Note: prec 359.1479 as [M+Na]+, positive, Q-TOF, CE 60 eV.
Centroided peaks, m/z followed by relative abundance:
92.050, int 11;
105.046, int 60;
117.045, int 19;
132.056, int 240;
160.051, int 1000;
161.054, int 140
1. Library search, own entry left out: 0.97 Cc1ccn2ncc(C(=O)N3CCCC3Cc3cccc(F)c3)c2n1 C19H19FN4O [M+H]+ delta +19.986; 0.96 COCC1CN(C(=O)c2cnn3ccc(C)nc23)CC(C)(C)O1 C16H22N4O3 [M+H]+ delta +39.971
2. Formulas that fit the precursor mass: C19H20N4O2 (+0.2 ppm), C11H21F5N4O2 (+0.6 ppm), C13H26Cl2N6 (-2.7 ppm), C8H23ClF2N8O2 (-4.1 ppm); 42 CHNOPSFCl formulas within 10 ppm
3. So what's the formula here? C19H20N4O2
4. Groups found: amide; benzene ring; imidazole
5. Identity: N-(1-cyclopentyl-1H-1,3-benzodiazol-2-yl)-5-cyclopropyl-1,2-oxazole-3-carboxamide
6. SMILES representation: O=C(Nc1nc2ccccc2n1C1CCCC1)c1cc(C2CC2)on1
